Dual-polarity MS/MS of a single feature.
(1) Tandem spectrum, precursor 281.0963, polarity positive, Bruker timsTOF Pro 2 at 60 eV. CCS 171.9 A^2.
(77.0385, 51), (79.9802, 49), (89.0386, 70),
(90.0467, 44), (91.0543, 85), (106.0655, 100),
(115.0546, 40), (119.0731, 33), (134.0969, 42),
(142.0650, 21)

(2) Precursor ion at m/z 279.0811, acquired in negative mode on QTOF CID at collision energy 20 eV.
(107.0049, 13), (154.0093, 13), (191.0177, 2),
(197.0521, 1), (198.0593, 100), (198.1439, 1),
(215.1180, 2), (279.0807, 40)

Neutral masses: 280.0890 from 281.0963 as [M+H]+, 280.0884 from 279.0811 as [M-H]-.
1. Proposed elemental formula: C13H16N2O3S
2. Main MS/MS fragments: from the [M-H]- precursor, 198.0593 C9H12NO2S-; 154.0093 C7H6O2S-; 107.0049 C2H5NO2S-
3. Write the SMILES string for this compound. C#CCNC(=O)Cc1ccc(S(=O)(=O)NCC)cc1
